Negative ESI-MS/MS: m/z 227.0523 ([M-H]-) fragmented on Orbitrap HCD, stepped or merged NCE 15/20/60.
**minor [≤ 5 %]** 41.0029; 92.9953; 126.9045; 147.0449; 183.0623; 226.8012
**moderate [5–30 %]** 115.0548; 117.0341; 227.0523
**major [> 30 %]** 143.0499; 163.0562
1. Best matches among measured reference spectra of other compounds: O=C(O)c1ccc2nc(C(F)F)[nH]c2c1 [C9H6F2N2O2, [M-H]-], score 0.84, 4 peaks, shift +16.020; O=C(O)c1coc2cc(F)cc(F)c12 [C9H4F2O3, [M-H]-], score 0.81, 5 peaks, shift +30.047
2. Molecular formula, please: C11H10F2O3
3. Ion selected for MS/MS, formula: C11H9F2O3-
4. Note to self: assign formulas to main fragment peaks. 163.0562 C10H8FO-, 143.0499 C10H7O-, 115.0548 C9H7-
5. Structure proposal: O=C(O)C1Cc2ccccc2OC1C(F)F
